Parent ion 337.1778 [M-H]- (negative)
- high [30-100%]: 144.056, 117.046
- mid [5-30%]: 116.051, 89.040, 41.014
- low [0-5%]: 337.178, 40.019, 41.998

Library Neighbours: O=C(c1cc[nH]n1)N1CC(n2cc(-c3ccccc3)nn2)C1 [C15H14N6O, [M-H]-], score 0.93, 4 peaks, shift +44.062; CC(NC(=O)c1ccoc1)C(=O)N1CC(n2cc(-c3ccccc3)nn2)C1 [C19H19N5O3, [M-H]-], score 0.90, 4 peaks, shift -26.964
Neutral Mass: 338.1855
Formula: C18H22N6O
Fragments: 144.056 C8H6N3-; 117.046 C7H5N2-
Rdbe: 11
Smiles: CC(C)c1cc(C(=O)NCCn2cc(-c3ccccc3)nn2)n(C)n1
Instrument: Orbitrap ID-X, MSn scans merged into one pseudo-MS2
Collision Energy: stepped or merged NCE 20/30/40/60
